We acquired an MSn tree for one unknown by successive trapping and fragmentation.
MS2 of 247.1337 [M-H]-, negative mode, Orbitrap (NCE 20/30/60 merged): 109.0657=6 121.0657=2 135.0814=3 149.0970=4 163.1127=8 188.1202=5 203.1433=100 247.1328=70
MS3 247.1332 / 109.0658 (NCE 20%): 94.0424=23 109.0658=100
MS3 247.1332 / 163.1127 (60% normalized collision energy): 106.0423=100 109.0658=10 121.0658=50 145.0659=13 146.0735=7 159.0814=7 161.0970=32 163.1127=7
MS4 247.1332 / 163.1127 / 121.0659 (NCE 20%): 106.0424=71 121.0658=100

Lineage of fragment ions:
C15H19O3-, minus C8H10O2 gives C7H9O-
C15H19O3-, minus C4H4O2 gives C11H15O-, minus C3H6 gives C8H9O-
1. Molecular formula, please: C15H20O3
2. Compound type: Prenol lipids / Sesquiterpenoids
3. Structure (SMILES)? C=C(C(=O)O)C1CCC(C)C2CC(=O)C(C)=C2C1
4. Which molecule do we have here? Rupestonic acid
